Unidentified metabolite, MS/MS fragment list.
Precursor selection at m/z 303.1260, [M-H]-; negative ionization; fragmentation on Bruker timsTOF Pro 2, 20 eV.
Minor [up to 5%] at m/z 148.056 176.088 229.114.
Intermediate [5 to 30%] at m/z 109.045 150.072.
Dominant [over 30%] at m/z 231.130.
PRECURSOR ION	C15H16FN4O2-
FORMULA	C15H17FN4O2
RDBE	9
GROUPS	carboxylic acid; tertiary amine; benzene ring; piperidine; aryl fluoride
NAME	2-(4-fluorophenyl)-2-[3-(1H-1,2,3-triazol-1-yl)piperidin-1-yl]acetic acid
SMILES	O=C(O)C(c1ccc(F)cc1)N1CCCC(n2ccnn2)C1
